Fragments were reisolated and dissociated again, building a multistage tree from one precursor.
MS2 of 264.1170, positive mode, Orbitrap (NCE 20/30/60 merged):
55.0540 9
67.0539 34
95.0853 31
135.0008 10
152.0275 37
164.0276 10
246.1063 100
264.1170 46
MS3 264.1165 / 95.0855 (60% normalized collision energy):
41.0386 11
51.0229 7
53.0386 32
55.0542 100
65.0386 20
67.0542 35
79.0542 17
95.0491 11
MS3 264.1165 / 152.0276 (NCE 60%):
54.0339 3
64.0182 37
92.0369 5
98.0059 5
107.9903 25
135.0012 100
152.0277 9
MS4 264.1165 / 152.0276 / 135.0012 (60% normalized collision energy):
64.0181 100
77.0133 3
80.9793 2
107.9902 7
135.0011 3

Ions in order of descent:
C13H18N3OS+, minus C6H7N3OS gives C7H11+
C13H18N3OS+, minus C7H12O gives C6H6N3S+, minus H3N gives C6H3N2S+
ADDUCT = [M+H]+
FORMULA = C13H17N3OS
SMILES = OC1(CNc2ncnc3sccc23)CCCCC1
